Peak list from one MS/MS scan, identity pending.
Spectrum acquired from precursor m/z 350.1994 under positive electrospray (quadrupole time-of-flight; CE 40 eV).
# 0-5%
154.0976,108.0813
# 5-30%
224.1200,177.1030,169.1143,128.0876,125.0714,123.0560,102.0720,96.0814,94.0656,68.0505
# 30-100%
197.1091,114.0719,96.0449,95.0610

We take [M+H]+, so the intact neutral weighs 350.1994 - 1.0073 = 349.1921 Da.
Neutral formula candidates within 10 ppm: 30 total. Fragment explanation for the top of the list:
C14H25F2N5O3 -1.2 ppm, 91%
C17H24FN5O2 +2.1 ppm, 97%
C15H29FN3O3P -2.7 ppm, 91%
Preferred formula C17H24FN5O2 -- +2.1 ppm, RDBE 8, strongest fragment support.
Proposed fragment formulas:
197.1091 C10H14FN2O+, loss of C7H11N3O
128.0876 C7H11FN+, loss of C10H14N4O2
114.0719 C6H9FN+, loss of C11H16N4O2
102.0720 C5H9FN+, loss of C12H16N4O2
96.0814 C6H10N+, loss of C11H15FN4O2
96.0449 C5H6NO+, loss of C12H19FN4O
94.0656 C6H8N+, loss of C11H17FN4O2
In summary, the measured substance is Cc1cc(CN2CC(F)CC2CN(C)C(=O)Cc2cnn(C)c2)on1, of composition C17H24FN5O2.
